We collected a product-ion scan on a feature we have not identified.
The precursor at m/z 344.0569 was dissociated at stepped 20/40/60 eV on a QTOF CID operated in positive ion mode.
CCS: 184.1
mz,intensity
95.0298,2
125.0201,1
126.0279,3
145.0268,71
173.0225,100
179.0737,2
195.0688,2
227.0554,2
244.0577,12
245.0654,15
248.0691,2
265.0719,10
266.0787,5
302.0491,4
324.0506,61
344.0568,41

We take [M+H]+, so the intact neutral weighs 344.0569 - 1.0073 = 343.0496 Da.
formula_candidates=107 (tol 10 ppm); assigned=C15H12F3NO3S; error=+1.8 ppm; rdbe=9
Formulas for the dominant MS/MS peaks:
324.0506 C15H12F2NO3S+, loss of hydrogen fluoride (FH)
302.0491 C13H11F3NO2S+, loss of C2H2O
266.0787 C14H11F3NO+, loss of CH2O2S
265.0719 C14H10F3NO+, loss of CH3O2S
145.0268 C7H4F3+, loss of C8H9NO3S
Substructure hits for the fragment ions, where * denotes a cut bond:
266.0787 *c1ccc(NC(=O)c2cccc(C(F)(F)F)c2)cc1
265.0719 *c1ccc(NC(=O)c2cccc(C(F)(F)F)c2)cc1
145.0268 *c1cccc(C(F)(F)F)c1
Compound: CS(=O)(=O)c1ccc(NC(=O)c2cccc(C(F)(F)F)c2)cc1; Formula: C15H12F3NO3S
